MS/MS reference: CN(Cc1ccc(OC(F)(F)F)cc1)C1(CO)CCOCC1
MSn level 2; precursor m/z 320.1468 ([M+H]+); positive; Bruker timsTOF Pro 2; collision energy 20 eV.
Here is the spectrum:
big peaks, over 30%: 175.037 [C8H6F3O+] / 206.079 [C9H11F3NO+] / 320.147 [C15H21F3NO3+]. mid-size peaks, 5 to 30%: 97.065 [C6H9O+] / 115.076 [C6H11O2+]. small peaks, up to 5%: 218.078 [C10H11F3NO+].
CCS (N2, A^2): 171.1
